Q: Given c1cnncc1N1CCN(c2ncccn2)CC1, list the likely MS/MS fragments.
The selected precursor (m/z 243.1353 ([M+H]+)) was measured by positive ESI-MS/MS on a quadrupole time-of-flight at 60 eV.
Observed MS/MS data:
strong (>30%): 79.030 [C4H3N2+] 80.050 95.061 96.057 [C4H6N3+] 122.072 [C6H8N3+]
medium (5-30%): 78.035 81.045 [C4H5N2+]
weak (<5%): 68.050 [C4H6N+] 69.045 120.056 [C6H6N3+] 133.064 [C7H7N3+]
